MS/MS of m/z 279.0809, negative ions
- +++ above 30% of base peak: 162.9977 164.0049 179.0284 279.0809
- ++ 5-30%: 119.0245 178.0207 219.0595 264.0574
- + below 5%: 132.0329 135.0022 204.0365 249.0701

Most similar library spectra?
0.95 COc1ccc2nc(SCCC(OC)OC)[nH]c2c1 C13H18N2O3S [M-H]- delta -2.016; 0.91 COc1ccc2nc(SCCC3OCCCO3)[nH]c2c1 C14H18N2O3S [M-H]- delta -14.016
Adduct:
[M-H]-
State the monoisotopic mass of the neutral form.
280.0882
What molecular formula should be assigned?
C13H16N2O3S
Annotate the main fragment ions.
179.0284 C8H7N2OS-; 164.0049 C7H4N2OS-; 162.9977 C7H3N2OS-
What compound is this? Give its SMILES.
COc1ccc2nc(SCC3COCOC3)[nH]c2c1
MS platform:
Bruker timsTOF Pro 2
Energy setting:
20/40/60 eV combined
Collision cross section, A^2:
167.3
